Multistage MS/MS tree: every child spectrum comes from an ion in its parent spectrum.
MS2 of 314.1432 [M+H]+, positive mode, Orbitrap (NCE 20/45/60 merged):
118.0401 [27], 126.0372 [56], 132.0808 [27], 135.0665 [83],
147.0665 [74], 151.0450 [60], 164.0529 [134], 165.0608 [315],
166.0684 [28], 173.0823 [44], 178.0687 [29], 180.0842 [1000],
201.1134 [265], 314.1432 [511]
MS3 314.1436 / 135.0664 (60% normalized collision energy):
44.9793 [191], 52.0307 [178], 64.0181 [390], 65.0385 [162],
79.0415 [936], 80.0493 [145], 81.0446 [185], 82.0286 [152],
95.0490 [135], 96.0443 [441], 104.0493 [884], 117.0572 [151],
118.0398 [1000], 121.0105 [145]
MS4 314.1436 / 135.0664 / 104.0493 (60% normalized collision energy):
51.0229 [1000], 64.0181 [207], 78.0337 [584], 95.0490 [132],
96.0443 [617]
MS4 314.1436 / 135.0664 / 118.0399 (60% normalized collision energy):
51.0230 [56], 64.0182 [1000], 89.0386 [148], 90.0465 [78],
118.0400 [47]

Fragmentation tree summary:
C16H20N5S+, minus C10H13NS gives C6H7N4+, minus H3N gives C6H4N3+
{"formula": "C16H19N5S", "smiles": "CCc1csc(C2CCCN(c3ncnc4[nH]ccc34)C2)n1"}
